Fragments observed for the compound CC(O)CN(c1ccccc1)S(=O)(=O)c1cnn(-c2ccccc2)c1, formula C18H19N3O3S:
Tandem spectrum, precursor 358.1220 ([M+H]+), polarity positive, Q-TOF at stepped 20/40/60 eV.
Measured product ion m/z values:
* 106.0660 (1000) (C7H8N+)
* 358.1230 (577) (C18H20N3O3S+)
* 151.1000 (485) (C9H13NO+)
* 144.0688 (371) (C9H8N2+)
* 143.0612 (210) (C9H7N2+)
* 207.0232 (149)
* 117.0581 (95) (C8H7N+)
* 77.0395 (81) (C6H5+)
Ion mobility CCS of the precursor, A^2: 185.0
